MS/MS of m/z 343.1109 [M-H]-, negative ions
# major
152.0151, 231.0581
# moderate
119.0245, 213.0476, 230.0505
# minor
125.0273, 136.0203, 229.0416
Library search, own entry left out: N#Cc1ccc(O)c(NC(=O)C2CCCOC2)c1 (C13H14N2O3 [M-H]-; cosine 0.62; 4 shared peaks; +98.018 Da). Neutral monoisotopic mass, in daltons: 344.1172. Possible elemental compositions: C15H24ClF3OS (-2.0 ppm), C9H19F2N6O4P (+2.4 ppm), C18H17FN2O4 (+2.7 ppm), C12H19F3N2O6 (-3.9 ppm), C15H27ClF2S2 (-8.4 ppm); 84 CHNOPSFCl formulas within 10 ppm. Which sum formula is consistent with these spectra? C18H17FN2O4. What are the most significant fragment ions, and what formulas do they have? 231.0581 C12H8FN2O2-, 230.0505 C12H7FN2O2-, 229.0416 C12H6FN2O2-, 213.0476 C12H6FN2O-, 152.0151 C7H3FNO2-, 119.0245 C6H3N2O-. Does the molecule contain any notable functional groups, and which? carboxylic acid; amide; benzene ring; pyridine; aryl fluoride. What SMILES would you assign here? O=C(O)c1cncc(C(=O)Nc2ccc(F)cc2OC2CCCC2)c1. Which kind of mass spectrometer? Bruker timsTOF Pro 2. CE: 40 eV. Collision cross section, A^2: 181.4.
